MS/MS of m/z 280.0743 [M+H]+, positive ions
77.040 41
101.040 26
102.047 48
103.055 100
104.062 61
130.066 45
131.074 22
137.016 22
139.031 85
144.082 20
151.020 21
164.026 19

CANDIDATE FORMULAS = C14H14ClNO3 (+2.9 ppm), C9H11F6NO2 (-8.5 ppm), C17H10FNO2 (-9.1 ppm); 39 CHNOPSFCl formulas within 10 ppm
FORMULA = C14H14ClNO3
FRAGMENTS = 139.031 C8H8Cl+, 131.074 C9H9N+, 130.066 C9H8N+, 104.062 C8H8+, 103.055 C8H7+, 102.047 C8H6+, 101.040 C8H5+, 77.040 C6H5+
DIAGNOSTIC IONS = 77.040 = phenyl
GROUPS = carboxylic acid; amide; benzene ring; pyrrolidine; aryl chloride
SMILES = O=C(O)C1CCN(C(=O)C2Cc3ccc(Cl)cc32)C1
INSTRUMENT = Bruker timsTOF Pro 2
COLLISION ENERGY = 60 eV
CCS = 163.0
